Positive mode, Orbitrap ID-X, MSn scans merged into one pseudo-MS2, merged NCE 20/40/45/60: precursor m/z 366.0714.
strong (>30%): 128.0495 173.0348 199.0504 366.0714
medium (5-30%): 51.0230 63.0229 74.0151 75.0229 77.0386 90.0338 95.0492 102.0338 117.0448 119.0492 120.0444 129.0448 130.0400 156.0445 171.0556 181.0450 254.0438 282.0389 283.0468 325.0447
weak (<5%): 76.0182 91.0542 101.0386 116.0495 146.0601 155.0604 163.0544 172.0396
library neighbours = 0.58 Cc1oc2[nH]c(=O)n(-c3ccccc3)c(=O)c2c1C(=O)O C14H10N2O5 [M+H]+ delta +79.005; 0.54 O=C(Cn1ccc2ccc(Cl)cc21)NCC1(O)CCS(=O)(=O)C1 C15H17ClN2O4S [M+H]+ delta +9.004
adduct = [M+H]+
formula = C19H12FN3O2S
fragments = 199.0504 C11H7N2O2+; 173.0348 C9H5N2O2+; 117.0448 C7H5N2+; 102.0338 C7H4N+; 77.0386 C6H5+
smiles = CC1=NN=C(c2cc3c(F)cccc3s2)c2cc3oc(=O)[nH]c3cc2C1
name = Afizagabar
